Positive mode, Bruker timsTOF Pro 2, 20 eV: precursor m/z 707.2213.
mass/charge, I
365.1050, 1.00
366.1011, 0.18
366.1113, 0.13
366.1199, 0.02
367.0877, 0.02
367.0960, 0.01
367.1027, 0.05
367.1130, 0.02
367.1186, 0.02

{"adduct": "[2M+Na]+", "formula": "C17H18N4O2S"}
